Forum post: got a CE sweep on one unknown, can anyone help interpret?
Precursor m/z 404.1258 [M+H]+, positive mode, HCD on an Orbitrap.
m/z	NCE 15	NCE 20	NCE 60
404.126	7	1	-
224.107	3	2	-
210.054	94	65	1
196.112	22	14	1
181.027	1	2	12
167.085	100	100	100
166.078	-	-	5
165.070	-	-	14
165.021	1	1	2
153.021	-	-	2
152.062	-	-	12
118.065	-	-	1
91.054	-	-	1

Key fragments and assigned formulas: 210.054 C8H9ClN5+; 196.112 C14H14N+; 181.027 C7H6ClN4+; 167.085 C13H11+; 165.070 C13H9+
What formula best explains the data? C22H18ClN5O
Structure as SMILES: O=C(NCc1nnnn1-c1ccc(Cl)cc1)C(c1ccccc1)c1ccccc1
